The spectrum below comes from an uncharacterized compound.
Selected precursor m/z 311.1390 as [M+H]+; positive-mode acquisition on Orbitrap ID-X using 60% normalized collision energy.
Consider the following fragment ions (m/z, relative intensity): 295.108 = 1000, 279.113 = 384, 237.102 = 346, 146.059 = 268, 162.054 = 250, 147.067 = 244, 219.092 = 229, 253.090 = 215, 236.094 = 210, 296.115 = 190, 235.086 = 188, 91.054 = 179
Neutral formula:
C18H18N2O3
Proper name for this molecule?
5-methoxy-2-[4-(2-methoxyphenyl)-5-methyl-1H-pyrazol-3-yl]phenol
Please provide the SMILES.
COc1ccc(-c2n[nH]c(C)c2-c2ccccc2OC)c(O)c1
